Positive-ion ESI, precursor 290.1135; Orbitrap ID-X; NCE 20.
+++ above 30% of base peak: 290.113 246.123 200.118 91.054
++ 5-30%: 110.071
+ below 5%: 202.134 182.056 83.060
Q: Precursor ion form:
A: [M+H]+
Q: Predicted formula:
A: C14H15N3O4
Q: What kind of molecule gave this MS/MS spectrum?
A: Carboxylic acids and derivatives / Amino acids, peptides, and analogues
Q: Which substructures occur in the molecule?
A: carboxylic acid; carbamate; benzene ring; imidazole
Q: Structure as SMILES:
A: O=C(NC(Cc1cnc[nH]1)C(=O)O)OCc1ccccc1
Q: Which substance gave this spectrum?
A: Z-His-OH
